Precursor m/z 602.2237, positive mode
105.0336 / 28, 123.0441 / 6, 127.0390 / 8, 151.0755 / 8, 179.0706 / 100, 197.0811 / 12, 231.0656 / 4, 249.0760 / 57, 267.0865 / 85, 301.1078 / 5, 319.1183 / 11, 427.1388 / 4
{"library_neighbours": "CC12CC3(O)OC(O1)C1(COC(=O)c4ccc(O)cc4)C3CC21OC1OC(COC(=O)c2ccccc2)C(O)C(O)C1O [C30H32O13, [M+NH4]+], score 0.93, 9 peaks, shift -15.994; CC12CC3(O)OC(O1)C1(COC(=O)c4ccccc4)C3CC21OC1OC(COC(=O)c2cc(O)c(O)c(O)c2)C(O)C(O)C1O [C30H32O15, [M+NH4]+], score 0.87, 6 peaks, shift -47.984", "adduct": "[M+NH4]+", "formula": "C30H32O12", "diagnostic_ions": "105.0336 = benzoyl", "np_class": "Terpenoids / Monoterpenoids", "smiles": "CC12CC3(O)OC(O1)C1(COC(=O)c4ccccc4)C3CC21OC1OC(COC(=O)c2ccccc2)C(O)C(O)C1O", "name": "Benzoylpaeoniflorin", "main_family": "Paeoniaceae", "instrument": "Orbitrap ID-X", "collision_energy": "NCE 20%"}
